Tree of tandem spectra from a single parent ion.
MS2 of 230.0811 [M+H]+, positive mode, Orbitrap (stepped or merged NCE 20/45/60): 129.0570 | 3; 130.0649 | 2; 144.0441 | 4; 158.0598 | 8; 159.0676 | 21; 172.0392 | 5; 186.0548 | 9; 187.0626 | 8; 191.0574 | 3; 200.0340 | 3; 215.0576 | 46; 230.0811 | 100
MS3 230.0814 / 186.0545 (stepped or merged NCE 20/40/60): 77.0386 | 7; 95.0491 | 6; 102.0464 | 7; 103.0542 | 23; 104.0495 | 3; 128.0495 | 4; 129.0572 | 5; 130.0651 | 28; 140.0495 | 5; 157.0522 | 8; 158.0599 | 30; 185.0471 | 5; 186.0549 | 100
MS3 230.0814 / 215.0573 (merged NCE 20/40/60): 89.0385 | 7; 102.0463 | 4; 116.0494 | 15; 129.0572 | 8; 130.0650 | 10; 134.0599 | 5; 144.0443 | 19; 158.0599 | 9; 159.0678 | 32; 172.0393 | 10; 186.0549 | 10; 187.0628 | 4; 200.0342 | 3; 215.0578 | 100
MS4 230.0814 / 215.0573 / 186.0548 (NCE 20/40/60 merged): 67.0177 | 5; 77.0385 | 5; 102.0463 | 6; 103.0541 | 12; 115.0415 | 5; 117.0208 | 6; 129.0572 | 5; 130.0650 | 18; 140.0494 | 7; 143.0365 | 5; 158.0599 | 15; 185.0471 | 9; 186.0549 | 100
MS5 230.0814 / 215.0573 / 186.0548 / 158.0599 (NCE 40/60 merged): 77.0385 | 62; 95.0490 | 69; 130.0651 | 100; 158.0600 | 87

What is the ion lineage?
C13H12NO3+, minus C2H4O gives C11H8NO2+
C13H12NO3+, minus CH3 gives C12H9NO3+, minus CHO gives C11H8NO2+, minus CO gives C10H8NO+
Which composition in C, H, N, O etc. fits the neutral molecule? C13H11NO3. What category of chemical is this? Organoheterocyclic compounds > Quinolines and derivatives. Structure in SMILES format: COc1ccc2c(OC)c3ccoc3nc2c1. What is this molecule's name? Evolitrine.
